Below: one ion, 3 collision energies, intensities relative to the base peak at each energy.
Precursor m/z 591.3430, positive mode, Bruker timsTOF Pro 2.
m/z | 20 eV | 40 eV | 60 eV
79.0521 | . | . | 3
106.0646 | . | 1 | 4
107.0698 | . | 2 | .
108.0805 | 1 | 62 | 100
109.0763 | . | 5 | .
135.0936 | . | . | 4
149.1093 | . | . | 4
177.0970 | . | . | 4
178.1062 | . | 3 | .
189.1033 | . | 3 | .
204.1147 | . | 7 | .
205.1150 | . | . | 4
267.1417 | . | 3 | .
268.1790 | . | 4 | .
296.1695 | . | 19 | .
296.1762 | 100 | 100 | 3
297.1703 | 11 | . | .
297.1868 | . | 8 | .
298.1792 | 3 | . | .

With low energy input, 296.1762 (C18H22N3O+) is the prominent product ion; with high energy input, 108.0805 (C7H10N+) is.
Adduct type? [2M+H]+. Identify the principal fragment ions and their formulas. 296.1762 C18H22N3O+; 108.0805 C7H10N+. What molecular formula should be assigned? C18H21N3O. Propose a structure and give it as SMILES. Cc1cncc(CN2CCNC(=O)C2c2ccccc2C)c1.
